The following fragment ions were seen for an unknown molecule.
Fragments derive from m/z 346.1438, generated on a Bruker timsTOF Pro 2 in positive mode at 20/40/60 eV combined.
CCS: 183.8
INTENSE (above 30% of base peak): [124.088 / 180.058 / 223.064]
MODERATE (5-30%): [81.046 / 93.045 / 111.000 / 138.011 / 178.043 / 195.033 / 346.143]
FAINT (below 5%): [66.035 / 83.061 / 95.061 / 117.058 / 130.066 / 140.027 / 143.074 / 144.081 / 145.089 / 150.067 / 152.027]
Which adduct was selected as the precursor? [M+H]+. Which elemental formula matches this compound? C17H20ClN5O. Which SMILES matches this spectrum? CN(Cc1cnccn1)C(=O)NC1CCN(c2ccc(Cl)cc2)C1.
